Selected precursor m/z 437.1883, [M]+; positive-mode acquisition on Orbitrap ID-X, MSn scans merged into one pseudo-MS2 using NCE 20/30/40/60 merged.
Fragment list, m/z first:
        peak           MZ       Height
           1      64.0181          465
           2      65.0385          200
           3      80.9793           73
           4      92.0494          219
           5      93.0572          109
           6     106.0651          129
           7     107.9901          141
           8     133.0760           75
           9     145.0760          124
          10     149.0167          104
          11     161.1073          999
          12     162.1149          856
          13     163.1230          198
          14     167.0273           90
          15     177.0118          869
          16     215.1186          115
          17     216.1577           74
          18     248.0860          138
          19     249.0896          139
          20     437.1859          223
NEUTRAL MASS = 437.1885
FORMULA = C23H27N5O2S
GROUPS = amide; aniline nitrogen; benzene ring; pyridine; pyrrolidine
SMILES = CCCC(NC(=O)c1cnc2snc(C)c2c1)C(=O)Nc1cccc(N2CCCC2)c1
